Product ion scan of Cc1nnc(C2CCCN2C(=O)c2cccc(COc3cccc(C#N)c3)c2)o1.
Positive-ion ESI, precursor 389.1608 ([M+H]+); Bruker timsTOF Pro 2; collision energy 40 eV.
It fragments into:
# Peak m/z	intensity	Ion
89.039	0.02	C7H5+
90.047	0.08	C7H6+
118.042	0.50
160.040	0.06	C9H6NO2+
208.077	0.02	C14H10NO+
236.071	1.00	C15H10NO2+
